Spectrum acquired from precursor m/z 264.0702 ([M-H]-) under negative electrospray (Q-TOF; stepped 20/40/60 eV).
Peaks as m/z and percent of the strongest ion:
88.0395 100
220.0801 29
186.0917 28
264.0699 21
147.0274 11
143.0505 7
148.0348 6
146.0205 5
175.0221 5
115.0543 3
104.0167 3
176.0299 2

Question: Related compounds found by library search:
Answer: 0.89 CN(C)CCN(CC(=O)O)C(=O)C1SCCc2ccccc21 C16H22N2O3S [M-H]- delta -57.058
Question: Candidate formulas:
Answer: C11H9F2N5O (-0.2 ppm), C7H14F3NO6 (+0.6 ppm), C13H15NO3S (+0.8 ppm), C8H10F3N5O2 (-4.5 ppm), C10H17Cl2N3O (+9.8 ppm); 21 CHNOPSFCl formulas within 10 ppm
Question: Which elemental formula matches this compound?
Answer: C13H15NO3S
Question: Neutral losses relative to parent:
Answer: CO2 (carbon dioxide) to 220.0801
Question: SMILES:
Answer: CN(CC(=O)O)C(=O)C1SCCc2ccccc21
